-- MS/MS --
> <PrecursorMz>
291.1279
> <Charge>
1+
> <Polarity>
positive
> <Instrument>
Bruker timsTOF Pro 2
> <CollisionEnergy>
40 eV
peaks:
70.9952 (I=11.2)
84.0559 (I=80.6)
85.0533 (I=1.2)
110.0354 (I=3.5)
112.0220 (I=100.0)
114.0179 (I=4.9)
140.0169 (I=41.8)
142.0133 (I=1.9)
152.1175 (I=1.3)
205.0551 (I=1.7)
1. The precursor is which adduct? [M+H]+
2. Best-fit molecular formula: C14H18N4OS
3. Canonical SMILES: Cc1nc(CC(=O)Nc2ccnn2C2CCCC2)cs1
